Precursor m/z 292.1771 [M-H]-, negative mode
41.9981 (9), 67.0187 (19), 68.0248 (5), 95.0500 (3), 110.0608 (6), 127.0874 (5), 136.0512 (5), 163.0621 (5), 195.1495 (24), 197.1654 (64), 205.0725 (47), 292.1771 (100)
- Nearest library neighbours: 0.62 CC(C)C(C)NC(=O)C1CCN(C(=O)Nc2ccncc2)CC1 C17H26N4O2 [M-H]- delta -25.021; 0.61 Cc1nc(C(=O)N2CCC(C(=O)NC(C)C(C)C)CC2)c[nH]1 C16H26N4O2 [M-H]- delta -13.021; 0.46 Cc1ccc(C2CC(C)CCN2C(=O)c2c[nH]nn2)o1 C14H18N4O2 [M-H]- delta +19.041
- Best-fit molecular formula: C14H23N5O2
- Top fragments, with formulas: 205.0725 C9H9N4O2-, 197.1654 C11H21N2O-, 195.1495 C11H19N2O-, 67.0187 C4H3O-, 41.9981 CNO-
- Molecular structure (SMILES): CC(C)C(C)NC(=O)C1CCN(C(=O)c2cn[nH]n2)CC1
- MS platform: Orbitrap ID-X, MSn scans merged into one pseudo-MS2
- Collision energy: merged NCE 20/40/45/60
